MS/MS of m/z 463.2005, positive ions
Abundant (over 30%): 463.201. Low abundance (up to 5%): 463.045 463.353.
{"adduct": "[M+H]+", "neutral_mass": "462.1930", "formula": "C25H26F4N2O2", "instrument": "Orbitrap ID-X", "collision_energy": "NCE 20"}
